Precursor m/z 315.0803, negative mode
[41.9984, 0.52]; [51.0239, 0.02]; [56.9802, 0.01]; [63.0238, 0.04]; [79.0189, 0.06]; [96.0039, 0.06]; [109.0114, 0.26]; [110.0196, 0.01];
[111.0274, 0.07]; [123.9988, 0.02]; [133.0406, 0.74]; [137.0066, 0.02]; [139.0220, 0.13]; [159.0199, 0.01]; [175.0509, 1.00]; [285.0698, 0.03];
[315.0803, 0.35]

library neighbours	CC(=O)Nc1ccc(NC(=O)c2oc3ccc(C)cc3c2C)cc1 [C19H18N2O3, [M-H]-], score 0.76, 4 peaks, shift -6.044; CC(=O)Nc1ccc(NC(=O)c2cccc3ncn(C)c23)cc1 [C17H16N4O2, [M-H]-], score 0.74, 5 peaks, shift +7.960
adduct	[M-H]-
candidate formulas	C12H20F3O2PS (+0.6 ppm), C16H16N2O3S (-1.9 ppm), C8H18ClFN6O2S (-2.8 ppm), C18H17ClO3 (+3.0 ppm); 34 CHNOPSFCl formulas within 5 ppm
formula	C16H16N2O3S
precursor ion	C16H15N2O3S-
diagnostic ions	41.9984 = cyanate
groups	amide, benzene ring, thiophene
smiles	CC(=O)Nc1cccc(NC(=O)c2cc3c(s2)CCOC3)c1
name	N-(3-acetamidophenyl)-4H,6H,7H-thieno[3,2-c]pyran-2-carboxamide
instrument	Orbitrap ID-X, MSn scans merged into one pseudo-MS2
collision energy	stepped or merged NCE 20/30/40/60
